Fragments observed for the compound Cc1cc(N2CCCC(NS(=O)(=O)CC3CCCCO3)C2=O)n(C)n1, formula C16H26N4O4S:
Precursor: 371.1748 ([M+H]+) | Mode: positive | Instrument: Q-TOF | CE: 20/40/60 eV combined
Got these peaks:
81.0699 / 6.5 C6H9+
113.0714 / 7.6 C5H9N2O+
124.0874 / 40.1 C6H10N3+
137.0965 / 5.9
164.1187 / 30.8 C9H14N3+
207.1244 / 6.5 C10H15N4O+
209.1398 / 10.2 C10H17N4O+
371.1755 / 100.0 C16H27N4O4S+
Collision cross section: 189.4
